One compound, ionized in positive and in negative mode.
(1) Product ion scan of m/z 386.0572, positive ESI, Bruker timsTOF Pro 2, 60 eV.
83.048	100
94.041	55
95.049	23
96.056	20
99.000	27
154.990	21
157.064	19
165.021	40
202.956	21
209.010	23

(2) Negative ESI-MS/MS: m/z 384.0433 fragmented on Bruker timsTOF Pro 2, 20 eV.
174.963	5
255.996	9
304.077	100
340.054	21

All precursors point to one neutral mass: 385.0499 from 386.0572 as [M+H]+, 385.0506 from 384.0433 as [M-H]-.
{"formula": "C15H16ClN3O5S", "fragments": "from the [M+H]+ precursor, 202.956 C7H4ClO3S+, 154.990 C7H4ClO2+, 96.056 C4H6N3+, 95.049 C6H7O+, 83.048 C5H7O+", "smiles": "O=C(O)c1ccc(S(=O)(=O)Nc2ccn(C3CCOCC3)n2)cc1Cl", "name": "2-chloro-4-{[1-(oxan-4-yl)-1H-pyrazol-3-yl]sulfamoyl}benzoic acid"}
